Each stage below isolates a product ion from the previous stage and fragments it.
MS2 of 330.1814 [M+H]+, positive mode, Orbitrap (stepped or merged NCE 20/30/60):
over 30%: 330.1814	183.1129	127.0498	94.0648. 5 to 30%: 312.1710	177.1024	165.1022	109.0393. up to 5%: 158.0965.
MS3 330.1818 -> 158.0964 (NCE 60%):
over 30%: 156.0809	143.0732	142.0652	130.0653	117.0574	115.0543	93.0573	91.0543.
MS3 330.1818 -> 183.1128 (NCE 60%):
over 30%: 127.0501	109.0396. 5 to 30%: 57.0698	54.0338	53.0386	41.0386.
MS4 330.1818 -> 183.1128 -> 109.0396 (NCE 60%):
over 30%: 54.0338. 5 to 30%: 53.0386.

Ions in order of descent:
C18H24N3O3+ -(C7H12N2O3)-> C11H12N+
C18H24N3O3+ -(C9H9NO)-> C9H15N2O2+ -(C4H10O)-> C5H5N2O+
{"formula": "C18H23N3O3", "smiles": "Cc1noc(C)c1CC(=O)N1CCC(O)(Cc2ccncc2)CC1"}
